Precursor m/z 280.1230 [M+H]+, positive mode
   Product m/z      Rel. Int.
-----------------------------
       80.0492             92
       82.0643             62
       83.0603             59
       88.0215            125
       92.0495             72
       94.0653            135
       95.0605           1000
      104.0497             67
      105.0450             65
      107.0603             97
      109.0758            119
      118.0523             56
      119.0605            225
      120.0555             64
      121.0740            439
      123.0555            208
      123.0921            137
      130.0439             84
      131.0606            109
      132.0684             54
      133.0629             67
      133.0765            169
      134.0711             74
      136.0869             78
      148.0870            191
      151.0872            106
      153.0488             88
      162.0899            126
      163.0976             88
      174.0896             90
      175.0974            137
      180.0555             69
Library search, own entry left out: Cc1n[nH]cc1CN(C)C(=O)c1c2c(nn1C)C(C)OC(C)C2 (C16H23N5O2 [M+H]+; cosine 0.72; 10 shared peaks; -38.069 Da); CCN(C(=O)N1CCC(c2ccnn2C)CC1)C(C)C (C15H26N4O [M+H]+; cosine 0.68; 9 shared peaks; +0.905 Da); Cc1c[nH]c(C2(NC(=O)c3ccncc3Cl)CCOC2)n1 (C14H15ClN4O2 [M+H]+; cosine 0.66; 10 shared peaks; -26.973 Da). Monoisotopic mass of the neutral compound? 279.1154. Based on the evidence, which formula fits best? C12H17N5OS. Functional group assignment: pyrazole. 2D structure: CCc1nsc(NC2CCOC2c2cnn(C)c2)n1. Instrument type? Bruker timsTOF Pro 2. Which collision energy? 40 eV. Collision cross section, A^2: 162.4.
